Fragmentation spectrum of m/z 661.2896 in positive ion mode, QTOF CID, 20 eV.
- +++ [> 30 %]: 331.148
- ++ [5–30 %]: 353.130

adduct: [2M+H]+
formula: C18H22N2O2S
rdbe: 9
smiles: NC(=O)C1CCCN(C(=O)CCCc2csc3ccccc23)C1
name: 1-[4-(1-benzothiophen-3-yl)butanoyl]piperidine-3-carboxamide
